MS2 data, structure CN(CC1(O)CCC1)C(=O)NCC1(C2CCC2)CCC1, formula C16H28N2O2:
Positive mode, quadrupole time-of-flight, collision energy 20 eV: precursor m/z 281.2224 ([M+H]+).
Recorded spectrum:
minor (≤ 5 %): 70.0656 [C4H8N+]
intermediate (5–30 %): 141.1026 [C7H13N2O+]; 281.2226 [C16H29N2O2+]
dominant (> 30 %): 98.0969 [C6H12N+]; 116.1073 [C6H14NO+]; 263.2121 [C16H27N2O+]
